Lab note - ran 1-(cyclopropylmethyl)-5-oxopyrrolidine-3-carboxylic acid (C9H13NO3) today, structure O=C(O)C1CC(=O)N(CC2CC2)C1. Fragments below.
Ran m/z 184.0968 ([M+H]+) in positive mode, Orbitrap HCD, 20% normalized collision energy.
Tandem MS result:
strong (>30%): 130.0497 142.0497 184.0968
medium (5-30%): 55.0540 84.0804
weak (<5%): 84.0441 96.0441 113.0230
